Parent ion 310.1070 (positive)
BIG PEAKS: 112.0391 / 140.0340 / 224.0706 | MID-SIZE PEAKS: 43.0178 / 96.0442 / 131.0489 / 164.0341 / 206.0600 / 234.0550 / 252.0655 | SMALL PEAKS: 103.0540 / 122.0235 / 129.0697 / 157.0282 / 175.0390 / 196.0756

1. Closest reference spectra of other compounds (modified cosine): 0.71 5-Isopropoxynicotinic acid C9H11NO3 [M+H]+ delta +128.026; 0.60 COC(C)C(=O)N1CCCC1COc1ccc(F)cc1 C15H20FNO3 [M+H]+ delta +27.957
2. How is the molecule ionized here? [M+H]+
3. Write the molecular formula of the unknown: C18H15NO4
4. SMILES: c1ccc2oc(=O)c(C(CC(C)=O)c3ccccc3)c(O)c2n1
5. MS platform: Orbitrap ID-X
6. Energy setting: NCE 60
